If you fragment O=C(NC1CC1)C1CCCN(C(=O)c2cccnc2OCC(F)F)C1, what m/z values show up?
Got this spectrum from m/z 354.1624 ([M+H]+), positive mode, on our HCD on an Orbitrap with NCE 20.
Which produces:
MAJOR: 186.0360 [C8H6F2NO2+],297.1043 [C14H15F2N2O3+]. MODERATE: 151.1227 [C9H15N2+],269.1093 [C13H15F2N2O2+],354.1613 [C17H22F2N3O3+]. MINOR: 336.1513 [C17H20F2N3O2+].
